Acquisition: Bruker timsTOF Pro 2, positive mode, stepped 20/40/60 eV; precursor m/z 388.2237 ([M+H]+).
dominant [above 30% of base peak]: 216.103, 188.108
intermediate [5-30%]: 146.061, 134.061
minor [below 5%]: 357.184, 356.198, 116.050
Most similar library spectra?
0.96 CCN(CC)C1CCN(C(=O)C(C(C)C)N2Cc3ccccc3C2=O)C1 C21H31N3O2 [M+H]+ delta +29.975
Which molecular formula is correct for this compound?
C21H29N3O4
Fragment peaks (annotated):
216.103 C13H14NO2+; 188.108 C12H14NO+; 134.061 C8H8NO+
Neutral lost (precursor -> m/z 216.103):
C8H16N2O2
Compound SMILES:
CNC(=O)C1(COC)CCCN1C(=O)C(C(C)C)N1Cc2ccccc2C1=O
